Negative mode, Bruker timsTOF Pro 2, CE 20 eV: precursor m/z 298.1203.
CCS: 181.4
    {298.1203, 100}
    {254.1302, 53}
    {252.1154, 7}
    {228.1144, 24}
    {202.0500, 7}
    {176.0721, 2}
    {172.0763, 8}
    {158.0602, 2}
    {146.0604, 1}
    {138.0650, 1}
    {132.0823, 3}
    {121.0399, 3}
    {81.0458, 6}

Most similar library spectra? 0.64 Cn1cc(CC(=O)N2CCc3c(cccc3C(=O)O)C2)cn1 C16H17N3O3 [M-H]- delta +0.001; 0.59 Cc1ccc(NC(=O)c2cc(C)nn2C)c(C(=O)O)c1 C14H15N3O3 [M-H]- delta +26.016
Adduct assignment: [M-H]-
Molecular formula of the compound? C16H17N3O3
Which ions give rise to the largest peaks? 254.1302 C15H16N3O-; 228.1144 C13H14N3O-; 172.0763 C11H10NO-
What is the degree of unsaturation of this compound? 10
Can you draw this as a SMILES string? C(=O)(Cn1cc(C)cn1)Nc1ccc(C2CC2C(=O)O)cc1
